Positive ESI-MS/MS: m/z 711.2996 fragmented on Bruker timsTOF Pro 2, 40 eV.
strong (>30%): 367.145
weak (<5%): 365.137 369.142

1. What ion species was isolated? [2M+Na]+
2. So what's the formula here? C19H24N2O2S
